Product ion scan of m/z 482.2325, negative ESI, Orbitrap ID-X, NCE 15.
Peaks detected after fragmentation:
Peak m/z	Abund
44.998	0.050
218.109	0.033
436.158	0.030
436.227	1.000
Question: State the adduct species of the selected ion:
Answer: [M+HCOO]-
Question: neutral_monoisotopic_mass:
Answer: 437.2339
Question: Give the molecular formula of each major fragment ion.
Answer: 436.227 C23H27FN7O-
Question: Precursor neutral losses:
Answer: CH2O2 (formic acid from the adduct) to 436.227
Question: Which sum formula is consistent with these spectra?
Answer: C23H28FN7O
Question: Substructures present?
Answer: tertiary amine, urea, benzene ring, piperazine, aryl fluoride
Question: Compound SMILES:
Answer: CC(C)(C)c1ccc(NC(=O)N2CCN(Cc3nnnn3-c3ccc(F)cc3)CC2)cc1
